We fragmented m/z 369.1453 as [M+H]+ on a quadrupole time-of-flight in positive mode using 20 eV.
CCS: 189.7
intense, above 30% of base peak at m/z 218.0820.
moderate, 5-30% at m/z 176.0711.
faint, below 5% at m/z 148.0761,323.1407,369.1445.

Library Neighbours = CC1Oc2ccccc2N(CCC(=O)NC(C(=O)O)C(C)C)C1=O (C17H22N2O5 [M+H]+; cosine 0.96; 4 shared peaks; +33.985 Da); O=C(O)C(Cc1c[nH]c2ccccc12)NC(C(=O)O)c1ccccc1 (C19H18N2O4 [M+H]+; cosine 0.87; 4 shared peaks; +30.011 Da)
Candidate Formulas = C11H22F2N8S2 (+0.9 ppm), C20H20N2O5 (+2.2 ppm), C12H25ClN6O3S (-4.7 ppm), C15H20F4N2O4 (+5.7 ppm); 99 CHNOPSFCl formulas within 10 ppm
Formula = C20H20N2O5
Smiles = CC1Oc2ccccc2N(CCC(=O)NC(C(=O)O)c2ccccc2)C1=O
Name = 2-[3-(2-methyl-3-oxo-3,4-dihydro-2H-1,4-benzoxazin-4-yl)propanamido]-2-phenylacetic acid
